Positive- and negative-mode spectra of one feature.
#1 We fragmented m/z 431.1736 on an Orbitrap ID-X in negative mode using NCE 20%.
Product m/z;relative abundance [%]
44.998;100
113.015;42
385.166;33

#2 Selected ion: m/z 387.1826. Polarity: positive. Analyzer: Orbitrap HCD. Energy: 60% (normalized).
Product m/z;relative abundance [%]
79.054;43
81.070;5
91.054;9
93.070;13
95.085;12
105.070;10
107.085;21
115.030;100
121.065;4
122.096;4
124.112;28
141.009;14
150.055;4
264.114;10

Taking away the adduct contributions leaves 386.1754 from 431.1736 as [M+HCOO]-; 386.1753 from 387.1826 as [M+H]+.
Which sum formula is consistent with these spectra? C20H23FN4O3
Top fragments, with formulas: from the [M+HCOO]- precursor, 385.166 C20H22FN4O3-; 113.015 C7HN2-
Annotated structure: c1c(NC(=O)N2CC3CCCC3(COc3ncc(F)cn3)C2)cccc1OC
